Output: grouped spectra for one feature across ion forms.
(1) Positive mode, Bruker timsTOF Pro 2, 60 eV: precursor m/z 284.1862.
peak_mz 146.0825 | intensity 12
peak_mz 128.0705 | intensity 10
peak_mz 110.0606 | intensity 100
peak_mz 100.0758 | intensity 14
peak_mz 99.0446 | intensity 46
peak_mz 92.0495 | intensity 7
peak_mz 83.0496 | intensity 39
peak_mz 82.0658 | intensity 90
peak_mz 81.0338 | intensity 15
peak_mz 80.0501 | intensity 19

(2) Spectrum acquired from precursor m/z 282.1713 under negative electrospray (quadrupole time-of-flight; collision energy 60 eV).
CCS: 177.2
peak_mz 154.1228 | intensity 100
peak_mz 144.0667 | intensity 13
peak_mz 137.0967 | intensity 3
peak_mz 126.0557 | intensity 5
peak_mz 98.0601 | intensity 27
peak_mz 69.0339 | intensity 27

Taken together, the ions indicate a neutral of 283.1789 from 284.1862 as [M+H]+, 283.1786 from 282.1713 as [M-H]-.
1. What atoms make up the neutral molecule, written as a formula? C15H25NO4
2. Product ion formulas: from the [M-H]- precursor, 154.1228 C9H16NO-, 144.0667 C6H10NO3-, 126.0557 C6H8NO2-, 98.0601 C5H8NO-, 69.0339 C4H5O-
3. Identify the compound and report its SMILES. O=C(CC1CCCCCC1)N1CCC(O)(C(=O)O)CC1
